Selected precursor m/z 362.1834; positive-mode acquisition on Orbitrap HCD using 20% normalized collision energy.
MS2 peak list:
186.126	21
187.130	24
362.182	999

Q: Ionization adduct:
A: [M+Na]+
Q: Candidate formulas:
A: C12H29N5O4S (+0.5 ppm), C20H25N3O2 (-1.5 ppm), C13H22FN9O (+3.1 ppm); 15 CHNOPSFCl formulas within 5 ppm
Q: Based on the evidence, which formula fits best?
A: C20H25N3O2
Q: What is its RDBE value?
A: 10
Q: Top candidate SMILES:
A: CCC(C)C(C(=O)NCCn1cccc1)N1Cc2ccccc2C1=O
